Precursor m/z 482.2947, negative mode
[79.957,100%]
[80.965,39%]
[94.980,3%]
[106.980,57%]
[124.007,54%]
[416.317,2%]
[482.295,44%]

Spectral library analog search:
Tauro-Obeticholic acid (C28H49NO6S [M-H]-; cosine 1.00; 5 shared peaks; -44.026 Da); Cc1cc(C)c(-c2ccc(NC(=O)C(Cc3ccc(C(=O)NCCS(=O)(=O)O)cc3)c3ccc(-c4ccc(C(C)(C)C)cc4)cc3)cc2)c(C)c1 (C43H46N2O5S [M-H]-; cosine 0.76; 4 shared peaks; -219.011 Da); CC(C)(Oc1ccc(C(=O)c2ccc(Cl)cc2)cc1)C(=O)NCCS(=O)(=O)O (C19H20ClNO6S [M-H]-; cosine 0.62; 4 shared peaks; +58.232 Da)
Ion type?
[M-H]-
Which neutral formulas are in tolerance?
C26H45NO5S (+0.3 ppm), C26H43ClFN3O2 (-1.7 ppm), C22H44F2N3O4P (-3.7 ppm), C30H37N5O (+4.5 ppm); 35 CHNOPSFCl formulas within 5 ppm
Which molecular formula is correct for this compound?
C26H45NO5S
Which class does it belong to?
Steroids and steroid derivatives
Natural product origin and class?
Terpenoids > Steroids
Resolved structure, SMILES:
CC(CCC(=O)NCCS(=O)(=O)O)C1CCC2C3CCC4CC(O)CCC4(C)C3CCC12C
Best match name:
Taurolithocholic acid
Exam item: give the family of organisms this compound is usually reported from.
Hominidae
MS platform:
Orbitrap ID-X
CE:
NCE 75%
